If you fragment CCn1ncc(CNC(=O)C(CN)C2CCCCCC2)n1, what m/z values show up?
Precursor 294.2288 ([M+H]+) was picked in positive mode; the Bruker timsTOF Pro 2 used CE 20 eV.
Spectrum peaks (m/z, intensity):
110.0717;95% [C5H8N3+],111.1173;5% [C8H15+],127.0982;100% [C5H11N4+],139.1123;21% [C9H15O+],168.1388;4% [C10H18NO+],265.2025;2% [C14H25N4O+],276.2190;2% [C15H26N5+],294.2293;41% [C15H28N5O+]
